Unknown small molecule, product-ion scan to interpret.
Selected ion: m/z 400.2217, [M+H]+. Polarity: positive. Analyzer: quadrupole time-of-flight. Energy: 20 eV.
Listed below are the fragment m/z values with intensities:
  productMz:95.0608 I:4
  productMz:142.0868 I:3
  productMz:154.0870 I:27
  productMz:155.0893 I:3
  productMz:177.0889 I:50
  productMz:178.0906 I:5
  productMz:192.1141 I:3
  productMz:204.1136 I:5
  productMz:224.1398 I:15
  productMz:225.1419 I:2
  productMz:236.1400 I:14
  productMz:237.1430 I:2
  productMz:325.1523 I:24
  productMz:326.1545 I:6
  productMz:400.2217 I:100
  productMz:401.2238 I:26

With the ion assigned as [M+H]+, the free molecule has mass 400.2217 - 1.0073 = 399.2144.
Taking C18H25N9O2 from the 67 candidates at 10 ppm (+3.3 ppm error, RDBE 11).
So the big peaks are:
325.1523 C15H17N8O+, loss of C3H9NO
236.1400 C12H18N3O2+, loss of C6H8N6
224.1398 C11H18N3O2+, loss of C7H8N6
204.1136 C11H14N3O+, loss of C7H12N6O
177.0889 C7H9N6+, loss of C11H17N3O2
154.0870 C8H12NO2+, loss of C10H14N8
142.0868 C7H12NO2+, loss of C11H14N8
95.0608 C5H7N2+, loss of C13H19N7O2
Candidate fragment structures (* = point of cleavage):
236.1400 *CC1CC(=O)N(CCOC)C1c1cnn(C)c1
224.1398 *C1CC(=O)N(CCOC)C1c1cnn(C)c1
204.1136 *CCN1C(=O)CC(C*)C1c1cnn(C)c1
177.0889 *CNc1nc(N)nc2c1cnn2C
What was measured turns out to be COCCN1C(=O)CC(CNc2nc(N)nc3c2cnn3C)C1c1cnn(C)c1, i.e. C18H25N9O2.
